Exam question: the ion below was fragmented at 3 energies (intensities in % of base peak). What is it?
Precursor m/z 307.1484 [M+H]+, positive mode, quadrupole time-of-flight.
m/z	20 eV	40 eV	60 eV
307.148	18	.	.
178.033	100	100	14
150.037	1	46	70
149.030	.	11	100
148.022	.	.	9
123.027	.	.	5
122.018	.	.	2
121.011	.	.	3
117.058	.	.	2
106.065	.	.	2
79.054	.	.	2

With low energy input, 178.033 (C9H8NOS+) is the prominent product ion; with high energy input, 149.030 (C8H7NS+) is.
Fragments: 178.033 C9H8NOS+, 150.037 C8H8NS+, 149.030 C8H7NS+
Formula: C16H22N2O2S
Smiles: COC1(C)CCN(Cc2ccc3c(c2)sc(=O)n3C)CC1
